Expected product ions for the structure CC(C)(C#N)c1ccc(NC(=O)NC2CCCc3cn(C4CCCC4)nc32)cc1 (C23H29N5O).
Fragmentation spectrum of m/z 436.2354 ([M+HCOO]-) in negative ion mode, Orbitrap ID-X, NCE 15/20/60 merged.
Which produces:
strong (>30%): 44.998 390.230 [C23H28N5O-]
medium (5-30%): 159.092 [C10H11N2-]
weak (<5%): 132.082 [C9H10N-] 436.236
